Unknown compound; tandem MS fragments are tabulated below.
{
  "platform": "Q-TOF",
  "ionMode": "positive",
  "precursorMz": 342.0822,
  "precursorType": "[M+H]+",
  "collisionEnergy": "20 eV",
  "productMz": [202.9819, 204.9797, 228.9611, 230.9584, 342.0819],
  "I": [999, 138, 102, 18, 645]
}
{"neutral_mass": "341.0739", "formula": "C14H20BrN3O2", "groups": "urea, pyridine, aryl bromide", "smiles": "N(C(=O)NCC1(C(C)C)CC1)c1cc(=O)n(C)cc1Br"}
